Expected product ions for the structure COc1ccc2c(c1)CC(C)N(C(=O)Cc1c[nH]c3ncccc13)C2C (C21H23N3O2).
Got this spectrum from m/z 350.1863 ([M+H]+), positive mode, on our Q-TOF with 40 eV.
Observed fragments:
mass/charge    I
131.0610       714
132.0685       447
133.0763       449
159.0560       307
175.1087       125
190.1234       1000
202.0982       291
350.1868       202
